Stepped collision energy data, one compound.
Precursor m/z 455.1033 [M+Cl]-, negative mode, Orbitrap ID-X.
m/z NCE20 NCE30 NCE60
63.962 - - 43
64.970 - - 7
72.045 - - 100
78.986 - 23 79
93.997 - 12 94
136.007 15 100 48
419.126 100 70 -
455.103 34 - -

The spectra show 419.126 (C18H22F3N2O4S-) as the strongest signal at low energy, with 72.045 (C3H6NO-) taking its place at high energy.
Fragments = 419.126 C18H22F3N2O4S-, 136.007 C3H6NO3S-, 93.997 CH4NO2S-, 78.986 CH3O2S-, 72.045 C3H6NO-, 63.962 O2S-
Formula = C18H23F3N2O4S
Smiles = CNC(=O)CS(=O)(=O)C1CCN(C(=O)CCc2ccc(C(F)(F)F)cc2)CC1
